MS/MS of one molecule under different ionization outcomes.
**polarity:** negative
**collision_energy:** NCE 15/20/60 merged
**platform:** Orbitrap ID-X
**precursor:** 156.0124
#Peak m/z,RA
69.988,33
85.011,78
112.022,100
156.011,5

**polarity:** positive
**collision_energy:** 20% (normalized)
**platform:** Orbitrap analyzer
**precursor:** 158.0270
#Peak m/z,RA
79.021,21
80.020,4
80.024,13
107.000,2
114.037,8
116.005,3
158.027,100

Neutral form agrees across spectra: 157.0197 from 156.0124 as [M-H]-, 157.0197 from 158.0270 as [M+H]+.
Formula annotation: C6H7NO2S
Main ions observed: from the [M+H]+ precursor, 114.037 C5H8NS+
Which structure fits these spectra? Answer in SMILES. c1(C(=O)O)scnc1CC
